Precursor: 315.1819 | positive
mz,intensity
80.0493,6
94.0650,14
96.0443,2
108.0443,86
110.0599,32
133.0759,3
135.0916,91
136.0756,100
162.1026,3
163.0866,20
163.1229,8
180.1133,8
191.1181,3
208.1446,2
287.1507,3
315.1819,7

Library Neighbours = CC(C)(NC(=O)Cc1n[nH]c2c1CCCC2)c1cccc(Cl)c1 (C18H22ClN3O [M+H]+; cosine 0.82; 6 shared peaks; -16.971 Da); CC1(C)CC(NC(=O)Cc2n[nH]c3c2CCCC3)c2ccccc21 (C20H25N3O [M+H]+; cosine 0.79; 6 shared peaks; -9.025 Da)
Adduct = [M+H]+
Neutral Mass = 314.1743
Candidate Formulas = C10H22N10S (-1.1 ppm), C17H22N4O2 (+1.1 ppm), C12H25F3N4S (-1.8 ppm), C14H23FN4O3 (-2.5 ppm), C12H23ClN8 (+3.8 ppm); 14 CHNOPSFCl formulas within 5 ppm
Formula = C17H22N4O2
Precursor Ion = C17H23N4O2+
Fragments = 163.0866 C9H11N2O+, 136.0756 C8H10NO+, 135.0916 C8H11N2+, 110.0599 C6H8NO+, 108.0443 C6H6NO+
Rdbe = 9
Smiles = CCOc1ncccc1CNC(=O)C1CCc2nc(C)[nH]c2C1
Instrument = Orbitrap ID-X
Collision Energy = NCE 45%
